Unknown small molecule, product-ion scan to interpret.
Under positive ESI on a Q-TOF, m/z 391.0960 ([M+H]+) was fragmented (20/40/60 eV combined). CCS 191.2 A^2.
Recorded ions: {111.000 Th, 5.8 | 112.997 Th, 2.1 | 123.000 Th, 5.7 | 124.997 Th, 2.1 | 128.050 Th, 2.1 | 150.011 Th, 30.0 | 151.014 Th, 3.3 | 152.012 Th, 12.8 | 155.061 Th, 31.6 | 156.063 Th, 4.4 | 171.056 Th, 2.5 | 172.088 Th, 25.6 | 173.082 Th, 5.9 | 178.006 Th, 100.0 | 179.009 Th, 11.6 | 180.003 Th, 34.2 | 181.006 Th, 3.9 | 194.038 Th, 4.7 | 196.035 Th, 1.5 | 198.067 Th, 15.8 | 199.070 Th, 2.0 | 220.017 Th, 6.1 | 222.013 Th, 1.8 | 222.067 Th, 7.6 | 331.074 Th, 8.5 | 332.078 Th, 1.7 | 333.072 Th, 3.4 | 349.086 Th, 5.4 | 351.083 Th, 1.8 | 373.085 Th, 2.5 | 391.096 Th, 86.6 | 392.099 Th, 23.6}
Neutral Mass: 390.0884
Precursor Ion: C21H16ClN4O2+
Fragments: 198.067 C11H8N3O+, 178.006 C9H5ClNO+, 172.088 C10H10N3+, 155.061 C10H7N2+, 150.011 C8H5ClN+
Formula: C21H15ClN4O2
Rdbe: 16
Groups: amide, benzene ring, pyridine, aryl chloride
Smiles: Cc1onc(-c2ccccc2Cl)c1C(=O)Nc1ccc(-c2ccccn2)cn1
